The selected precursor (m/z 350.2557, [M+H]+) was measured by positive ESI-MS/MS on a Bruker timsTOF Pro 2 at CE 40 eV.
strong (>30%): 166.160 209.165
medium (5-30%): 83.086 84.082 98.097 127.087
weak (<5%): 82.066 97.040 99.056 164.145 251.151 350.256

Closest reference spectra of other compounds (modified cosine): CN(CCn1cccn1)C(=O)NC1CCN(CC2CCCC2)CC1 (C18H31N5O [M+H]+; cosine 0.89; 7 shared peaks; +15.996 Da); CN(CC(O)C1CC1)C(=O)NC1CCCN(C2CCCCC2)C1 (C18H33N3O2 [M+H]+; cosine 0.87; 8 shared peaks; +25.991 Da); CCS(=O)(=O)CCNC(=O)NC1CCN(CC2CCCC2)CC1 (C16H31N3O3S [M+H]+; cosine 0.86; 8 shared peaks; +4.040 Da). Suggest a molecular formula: C18H31N5O2. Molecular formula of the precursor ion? C18H32N5O2+. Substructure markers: 84.082 = tetrahydropyridinium (piperidine type). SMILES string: CCc1noc(CN(C)C(=O)NC2CCN(CC3CCCC3)CC2)n1.
